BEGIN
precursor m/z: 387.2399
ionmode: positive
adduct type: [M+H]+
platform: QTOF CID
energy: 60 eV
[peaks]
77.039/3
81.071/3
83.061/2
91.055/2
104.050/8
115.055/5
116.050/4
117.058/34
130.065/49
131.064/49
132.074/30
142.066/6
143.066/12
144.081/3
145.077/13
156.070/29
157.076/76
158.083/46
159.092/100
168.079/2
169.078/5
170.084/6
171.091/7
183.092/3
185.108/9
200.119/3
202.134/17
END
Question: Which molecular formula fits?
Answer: C21H30N4O3
Question: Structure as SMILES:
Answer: c1ccc2[nH]ccc2c1N1CCN(C(=O)NC(COC)C2CCOCC2)CC1
